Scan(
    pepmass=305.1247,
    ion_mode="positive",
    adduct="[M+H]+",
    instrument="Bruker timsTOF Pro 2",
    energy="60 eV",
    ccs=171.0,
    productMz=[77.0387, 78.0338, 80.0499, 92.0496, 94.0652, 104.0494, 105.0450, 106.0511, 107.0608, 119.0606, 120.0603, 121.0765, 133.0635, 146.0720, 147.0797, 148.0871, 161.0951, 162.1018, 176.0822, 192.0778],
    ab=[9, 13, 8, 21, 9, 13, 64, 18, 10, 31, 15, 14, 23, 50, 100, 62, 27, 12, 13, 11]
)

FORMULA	C14H16N4O4
SMILES	Cc1cc(C(=O)N2CCOCC2C(=O)O)c2cnn(C)c2n1
